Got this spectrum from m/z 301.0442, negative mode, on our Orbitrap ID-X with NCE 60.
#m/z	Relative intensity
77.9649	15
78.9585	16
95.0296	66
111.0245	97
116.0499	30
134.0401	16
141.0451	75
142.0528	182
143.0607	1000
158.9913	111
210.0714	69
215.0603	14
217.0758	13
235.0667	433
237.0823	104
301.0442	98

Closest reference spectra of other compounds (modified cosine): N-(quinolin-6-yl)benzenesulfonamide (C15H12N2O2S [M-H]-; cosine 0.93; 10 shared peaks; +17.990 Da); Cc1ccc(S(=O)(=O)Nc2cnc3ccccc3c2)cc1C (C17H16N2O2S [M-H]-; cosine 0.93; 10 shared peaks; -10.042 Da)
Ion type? [M-H]-
What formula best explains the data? C15H11FN2O2S
Deduce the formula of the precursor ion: C15H10FN2O2S-
Q: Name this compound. 4-FLUORO-N-(QUINOLIN-3-YL)BENZENESULFONAMIDE
Proposed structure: O=S(=O)(Nc1cnc2ccccc2c1)c1ccc(F)cc1
